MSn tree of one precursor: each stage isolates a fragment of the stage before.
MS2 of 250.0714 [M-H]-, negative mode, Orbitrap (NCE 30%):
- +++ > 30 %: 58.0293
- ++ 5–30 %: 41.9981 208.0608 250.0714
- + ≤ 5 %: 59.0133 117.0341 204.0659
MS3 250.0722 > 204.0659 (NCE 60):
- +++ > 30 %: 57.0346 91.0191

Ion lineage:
C12H12NO5- -(CH2O2)-> C11H10NO3-
Anyone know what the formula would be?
C12H13NO5
SMILES:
CC(=O)NC(CC(=O)O)c1ccc2c(c1)OCO2
